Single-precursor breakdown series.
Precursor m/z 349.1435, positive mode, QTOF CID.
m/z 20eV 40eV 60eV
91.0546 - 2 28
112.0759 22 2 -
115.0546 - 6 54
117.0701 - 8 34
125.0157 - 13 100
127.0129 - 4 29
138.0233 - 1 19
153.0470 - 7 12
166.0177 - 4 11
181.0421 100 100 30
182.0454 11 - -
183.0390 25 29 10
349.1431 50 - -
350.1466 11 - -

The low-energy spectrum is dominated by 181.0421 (C10H10ClO+), the high-energy spectrum by 125.0157 (C7H6Cl+).
{"adduct": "[M+H]+", "fragments": "181.0421 C10H10ClO+, 153.0470 C9H10Cl+, 138.0233 C8H7Cl+, 125.0157 C7H6Cl+, 117.0701 C9H9+, 115.0546 C9H7+, 112.0759 C6H10NO+, 91.0546 C7H7+", "formula": "C17H21ClN4O2", "smiles": "COC1CN(C(=O)c2ccc(C(C)C)c(Cl)c2)CC1c1c[nH]nn1"}
